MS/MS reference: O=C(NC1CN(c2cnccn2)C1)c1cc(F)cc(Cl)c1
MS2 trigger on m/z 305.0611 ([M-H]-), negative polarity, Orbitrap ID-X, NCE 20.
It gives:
41.998; 10 / 94.040; 6 / 128.991; 10 / 171.996; 8 / 198.012; 47 / 275.051; 4 / 305.060; 100
